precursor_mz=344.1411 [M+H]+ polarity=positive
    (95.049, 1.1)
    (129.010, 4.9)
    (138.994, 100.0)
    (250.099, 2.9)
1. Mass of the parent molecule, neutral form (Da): 343.1339
2. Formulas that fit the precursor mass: C20H22ClNO2 (-0.2 ppm), C11H24ClFN5O2P (-0.6 ppm), C10H17N9O5 (-4.2 ppm), C18H21N3O2S (-4.7 ppm); 29 CHNOPSFCl formulas within 5 ppm
3. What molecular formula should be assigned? C20H22ClNO2
4. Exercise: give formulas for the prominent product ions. 138.994 C7H4ClO+
5. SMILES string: c1cc(Cl)ccc1C(=O)N1CCC(CCOc2ccccc2)CC1
6. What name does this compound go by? 1-(4-chlorobenzoyl)-4-(2-phenoxyethyl)piperidine
7. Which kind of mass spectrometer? Orbitrap ID-X
8. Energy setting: NCE 60%
